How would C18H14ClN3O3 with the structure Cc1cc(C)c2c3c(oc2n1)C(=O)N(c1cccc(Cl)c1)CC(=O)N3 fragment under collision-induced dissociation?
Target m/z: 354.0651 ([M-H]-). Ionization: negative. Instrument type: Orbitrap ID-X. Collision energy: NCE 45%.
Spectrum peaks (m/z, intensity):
- intense (>30%): 41.998,126.011,147.055,173.071,199.050,228.052,283.063
- moderate (5-30%): 158.060,159.055,161.071,187.050,227.045
